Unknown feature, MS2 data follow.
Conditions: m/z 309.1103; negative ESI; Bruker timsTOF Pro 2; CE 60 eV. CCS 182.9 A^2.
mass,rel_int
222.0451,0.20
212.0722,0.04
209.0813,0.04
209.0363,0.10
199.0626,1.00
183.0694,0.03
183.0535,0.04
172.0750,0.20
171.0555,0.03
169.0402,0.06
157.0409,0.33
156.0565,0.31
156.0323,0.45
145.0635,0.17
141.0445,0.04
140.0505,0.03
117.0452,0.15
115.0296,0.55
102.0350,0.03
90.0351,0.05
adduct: [M-H]-
formula: C15H14N6O2
smiles: n1[nH]c(C)nc1-c1cccc(NC(=O)c2ccc(OC)nn2)c1
